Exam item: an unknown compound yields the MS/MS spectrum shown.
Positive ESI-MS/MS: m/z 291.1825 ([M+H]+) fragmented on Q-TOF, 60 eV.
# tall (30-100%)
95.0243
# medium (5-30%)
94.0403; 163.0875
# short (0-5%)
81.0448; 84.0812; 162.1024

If [M+H]+ is correct, the neutral compound is 291.1825 - 1.0073 = 290.1752 Da.
Formula: C15H22N4O2, +3.3 ppm, RDBE 7 (one of 12 candidates at 10 ppm).
Explaining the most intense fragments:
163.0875 C9H11N2O+, loss of C6H12N2O
95.0243 C4H3N2O+, loss of C11H20N2O
94.0403 C4H4N3+, loss of C11H19NO2
84.0812 C5H10N+, loss of C10H13N3O2
Annotated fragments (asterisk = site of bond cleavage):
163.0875 *C(=O)c1ccn(C2CCCC2)n1
95.0243 *C(=O)c1ccn(*)n1
In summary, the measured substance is CC1C(=O)NCCCN1C(=O)c1ccn(C2CCCC2)n1, of composition C15H22N4O2.
